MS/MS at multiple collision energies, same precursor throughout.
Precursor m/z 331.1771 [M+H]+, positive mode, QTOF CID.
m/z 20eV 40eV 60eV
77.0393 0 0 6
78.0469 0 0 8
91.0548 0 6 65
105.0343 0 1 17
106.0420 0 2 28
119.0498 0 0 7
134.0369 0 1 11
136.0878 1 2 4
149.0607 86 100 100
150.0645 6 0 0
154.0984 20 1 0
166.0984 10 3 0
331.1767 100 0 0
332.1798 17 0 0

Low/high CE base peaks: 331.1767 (C17H23N4O3+) / 149.0607 (C9H9O2+).
{"formula": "C17H22N4O3", "smiles": "COc1cc(C)ccc1C(=O)NCC1CCOC1c1nnc(C)[nH]1"}
